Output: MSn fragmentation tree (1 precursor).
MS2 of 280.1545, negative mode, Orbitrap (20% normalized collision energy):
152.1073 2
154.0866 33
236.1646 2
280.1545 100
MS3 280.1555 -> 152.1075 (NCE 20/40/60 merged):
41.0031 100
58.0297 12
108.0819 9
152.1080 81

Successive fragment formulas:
C15H22NO4- -(C6H8O3)-> C9H14NO-
{"adduct": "[M-H]-", "formula": "C15H23NO4", "smiles": "O=C(O)C1CC12CCN(C(=O)CCC1CCCO1)CC2"}
